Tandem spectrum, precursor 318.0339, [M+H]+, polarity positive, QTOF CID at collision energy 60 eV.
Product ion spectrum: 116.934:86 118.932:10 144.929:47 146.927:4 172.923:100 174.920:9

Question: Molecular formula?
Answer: C12H16BrNO4
Question: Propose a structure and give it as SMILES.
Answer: CC(C)CC(CC(=O)O)NC(=O)c1coc(Br)c1
